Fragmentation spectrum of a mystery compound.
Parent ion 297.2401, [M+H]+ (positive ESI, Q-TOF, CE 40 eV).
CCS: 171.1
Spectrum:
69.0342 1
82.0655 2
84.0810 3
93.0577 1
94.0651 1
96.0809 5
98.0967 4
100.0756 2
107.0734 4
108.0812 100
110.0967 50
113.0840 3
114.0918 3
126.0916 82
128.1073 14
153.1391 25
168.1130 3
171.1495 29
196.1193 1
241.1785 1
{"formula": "C14H28N6O", "name": "1-[(1-tert-butyl-1H-1,2,3,4-tetrazol-5-yl)methyl]-3-[(dimethylamino)methyl]piperidin-3-ol", "smiles": "CN(C)CC1(O)CCCN(Cc2nnnn2C(C)(C)C)C1"}
